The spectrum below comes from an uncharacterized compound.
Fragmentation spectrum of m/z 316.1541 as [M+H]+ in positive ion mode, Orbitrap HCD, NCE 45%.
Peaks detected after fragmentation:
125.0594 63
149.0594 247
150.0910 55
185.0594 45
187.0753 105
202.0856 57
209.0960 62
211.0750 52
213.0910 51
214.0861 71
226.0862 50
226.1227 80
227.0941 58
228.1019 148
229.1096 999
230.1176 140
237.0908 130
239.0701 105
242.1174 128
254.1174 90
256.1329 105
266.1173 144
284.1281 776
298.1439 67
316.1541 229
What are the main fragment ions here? 284.1281 C17H18NO3+, 229.1096 C14H15NO2+, 149.0594 C9H9O2+
Best-fit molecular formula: C18H21NO4
Total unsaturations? 9
Substance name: Cephalotaxine
Connectivity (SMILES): COC1=CC23CCCN2CCc2cc4c(cc2C3C1O)OCO4
Producing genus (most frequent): Cephalotaxus
